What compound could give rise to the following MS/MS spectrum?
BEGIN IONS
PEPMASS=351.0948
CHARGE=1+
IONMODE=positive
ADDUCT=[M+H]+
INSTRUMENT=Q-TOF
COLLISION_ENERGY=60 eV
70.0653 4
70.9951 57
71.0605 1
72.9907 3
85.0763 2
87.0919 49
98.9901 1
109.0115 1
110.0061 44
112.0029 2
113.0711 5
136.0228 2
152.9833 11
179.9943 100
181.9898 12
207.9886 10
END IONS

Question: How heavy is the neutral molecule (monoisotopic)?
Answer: 350.0871
Question: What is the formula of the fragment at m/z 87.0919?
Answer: C4H11N2+
Question: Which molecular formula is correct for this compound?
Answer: C15H18N4O2S2
Question: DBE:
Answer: 9
Question: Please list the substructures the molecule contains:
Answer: amide, urea, piperazine, thiophene, thiazole
Question: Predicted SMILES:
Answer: CNC(=O)N1CCN(C(=O)Cc2csc(-c3ccsc3)n2)CC1
Question: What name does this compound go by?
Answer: N-methyl-4-{2-[2-(thiophen-3-yl)-1,3-thiazol-4-yl]acetyl}piperazine-1-carboxamide
